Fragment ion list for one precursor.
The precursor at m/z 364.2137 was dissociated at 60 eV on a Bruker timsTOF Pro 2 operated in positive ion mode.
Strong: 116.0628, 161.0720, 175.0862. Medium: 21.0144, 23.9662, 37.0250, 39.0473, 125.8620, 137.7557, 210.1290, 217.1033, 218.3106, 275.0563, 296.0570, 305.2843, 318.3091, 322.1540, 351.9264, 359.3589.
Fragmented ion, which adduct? [M+H]+. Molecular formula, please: C21H25N5O. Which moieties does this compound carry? tertiary amine; aniline nitrogen; benzene ring; pyridine; piperazine; pyrazole. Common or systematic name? 1-{[1,3-dimethyl-5-(pyridin-3-yloxy)-1H-pyrazol-4-yl]methyl}-4-phenylpiperazine. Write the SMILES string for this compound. Cc1nn(C)c(Oc2cccnc2)c1CN1CCN(c2ccccc2)CC1.
